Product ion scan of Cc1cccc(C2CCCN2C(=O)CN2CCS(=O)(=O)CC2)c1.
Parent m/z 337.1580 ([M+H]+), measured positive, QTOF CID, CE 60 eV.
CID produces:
n, mass, Relative intensity
1, 82.0654, 204
2, 83.0731, 118
3, 104.0172, 59
4, 105.0703, 75
5, 120.0117, 100
6, 130.0784, 40
7, 148.0435, 1000
8, 150.0386, 48
